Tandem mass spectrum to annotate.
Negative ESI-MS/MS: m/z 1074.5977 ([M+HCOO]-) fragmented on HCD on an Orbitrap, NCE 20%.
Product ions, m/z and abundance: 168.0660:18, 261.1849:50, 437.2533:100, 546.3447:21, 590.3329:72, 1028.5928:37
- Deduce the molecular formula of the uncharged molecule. C56H87NO16
- Can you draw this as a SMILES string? COC1CC2CCC(C)C(O)(O2)C(=O)C(=O)N2CCCCC2C(=O)OC(C(C)CC2CCC(OC(=O)C(C)(CO)CO)C(OC)C2)CC(=O)C(C)C=C(C)C(O)C(OC)C(=O)C(C)CC(C)C=CC=CC=C1C
- Assigned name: Temsirolimus
